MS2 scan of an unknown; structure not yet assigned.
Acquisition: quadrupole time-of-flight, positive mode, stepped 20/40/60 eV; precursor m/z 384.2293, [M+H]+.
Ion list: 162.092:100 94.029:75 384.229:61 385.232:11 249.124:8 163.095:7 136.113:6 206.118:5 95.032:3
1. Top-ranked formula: C22H29N3O3
2. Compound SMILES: c1(OC)cc(OC)cc(N2CCC(NC(=O)c3cccn3C3CCCC3)C2)c1
